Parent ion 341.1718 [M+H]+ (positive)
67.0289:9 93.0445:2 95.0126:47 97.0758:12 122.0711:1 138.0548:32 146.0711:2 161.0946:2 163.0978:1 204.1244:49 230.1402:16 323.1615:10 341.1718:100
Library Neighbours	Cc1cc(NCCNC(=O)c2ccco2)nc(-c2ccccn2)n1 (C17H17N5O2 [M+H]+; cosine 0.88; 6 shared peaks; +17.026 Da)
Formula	C17H20N6O2
Smiles	Cc1cc(C)n(-c2cc(NCCNC(=O)c3ccco3)nc(C)n2)n1
Instrument	Orbitrap ID-X, MSn scans merged into one pseudo-MS2
Collision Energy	stepped or merged NCE 20/40/45/60
